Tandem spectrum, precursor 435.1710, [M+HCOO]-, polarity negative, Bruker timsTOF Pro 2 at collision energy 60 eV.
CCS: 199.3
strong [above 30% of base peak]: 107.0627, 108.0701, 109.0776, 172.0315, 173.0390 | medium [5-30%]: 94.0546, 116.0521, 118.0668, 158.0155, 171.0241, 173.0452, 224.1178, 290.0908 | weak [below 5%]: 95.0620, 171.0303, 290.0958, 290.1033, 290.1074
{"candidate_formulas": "C17H20F2N8O (0.0 ppm), C19H26N4O3S (+0.6 ppm), C14H29F2N2O6P (-0.9 ppm), C20H19FN8 (+2.9 ppm), C24H23FN2O2 (-4.0 ppm); 106 CHNOPSFCl formulas within 10 ppm", "formula": "C19H26N4O3S", "fragments": "109.0776 C6H9N2-, 108.0701 C6H8N2-, 107.0627 C6H7N2-", "smiles": "CCC(C)NC(=O)Cn1nc(C)c(S(=O)(=O)N2CCc3ccccc32)c1C"}
